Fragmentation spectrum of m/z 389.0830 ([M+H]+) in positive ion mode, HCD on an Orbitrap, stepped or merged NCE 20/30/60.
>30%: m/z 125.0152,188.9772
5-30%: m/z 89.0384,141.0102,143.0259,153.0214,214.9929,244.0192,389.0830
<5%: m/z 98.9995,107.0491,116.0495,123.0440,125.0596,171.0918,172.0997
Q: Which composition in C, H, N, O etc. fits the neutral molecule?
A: C18H17ClN4O2S
Q: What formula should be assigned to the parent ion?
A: C18H18ClN4O2S+
Q: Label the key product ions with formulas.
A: 244.0192 C10H11ClNO2S+, 214.9929 C9H8ClO2S+, 188.9772 C7H6ClO2S+, 125.0152 C7H6Cl+, 89.0384 C7H5+
Q: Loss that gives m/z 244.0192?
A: C8H7N3
Q: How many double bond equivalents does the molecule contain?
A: 12
Q: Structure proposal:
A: Cc1ccc(Cl)cc1S(=O)(=O)N1CC(n2cc(-c3ccccc3)nn2)C1
